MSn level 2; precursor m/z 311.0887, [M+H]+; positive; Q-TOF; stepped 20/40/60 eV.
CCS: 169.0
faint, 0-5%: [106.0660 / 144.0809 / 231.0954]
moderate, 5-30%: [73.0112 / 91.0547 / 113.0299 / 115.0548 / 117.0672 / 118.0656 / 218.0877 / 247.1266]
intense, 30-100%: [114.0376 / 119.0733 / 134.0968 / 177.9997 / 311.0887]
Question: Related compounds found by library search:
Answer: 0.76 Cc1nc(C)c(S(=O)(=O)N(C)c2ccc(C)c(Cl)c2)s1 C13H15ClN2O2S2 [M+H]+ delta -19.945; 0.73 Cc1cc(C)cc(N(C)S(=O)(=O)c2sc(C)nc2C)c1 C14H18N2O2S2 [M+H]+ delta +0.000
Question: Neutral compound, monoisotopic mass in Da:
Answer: 310.0810
Question: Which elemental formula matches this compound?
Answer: C14H18N2O2S2
Question: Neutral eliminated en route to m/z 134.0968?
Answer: C5H7NO2S2
Question: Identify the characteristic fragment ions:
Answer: 91.0547 = benzyl/tropylium
Question: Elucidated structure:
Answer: CCc1cccc(C)c1NS(=O)(=O)c1sc(C)nc1C
